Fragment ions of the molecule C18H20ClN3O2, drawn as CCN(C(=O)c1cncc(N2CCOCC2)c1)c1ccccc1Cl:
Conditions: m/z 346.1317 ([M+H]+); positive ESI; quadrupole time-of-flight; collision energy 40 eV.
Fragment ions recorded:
346.132:100 318.101:57 164.095:47 154.006:43 282.124:37 163.087:29 193.097:26 191.082:23 126.011:14 274.074:11 133.077:6 238.099:6
Collision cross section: 180.2
